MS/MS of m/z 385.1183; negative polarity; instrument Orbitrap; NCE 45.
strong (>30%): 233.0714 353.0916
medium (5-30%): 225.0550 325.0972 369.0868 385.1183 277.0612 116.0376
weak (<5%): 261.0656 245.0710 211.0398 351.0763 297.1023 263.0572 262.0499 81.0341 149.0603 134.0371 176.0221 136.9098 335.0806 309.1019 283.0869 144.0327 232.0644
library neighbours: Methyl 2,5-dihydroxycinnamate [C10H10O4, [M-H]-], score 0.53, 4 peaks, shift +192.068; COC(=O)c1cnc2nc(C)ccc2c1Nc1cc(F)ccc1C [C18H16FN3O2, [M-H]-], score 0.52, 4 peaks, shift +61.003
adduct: [M-H]-
neutral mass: 386.1267
candidate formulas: C10H20ClF5N6O2 (-0.2 ppm), C14H28FN2O3PS2 (-1.9 ppm), C23H18N2O4 (-2.8 ppm), C15H25ClF2N2O3S (+3.4 ppm), C10H17F3N8O5 (-4.7 ppm); 67 CHNOPSFCl formulas within 5 ppm
formula: C23H18N2O4
smiles: COc1ccccc1-n1c(C=Cc2ccc(O)c(O)c2)nc2ccccc2c1=O
name: (E)-2-(3,4-Dihydroxystyryl)-3-(2-methoxyphenyl)quinazolin-4(3H)-one
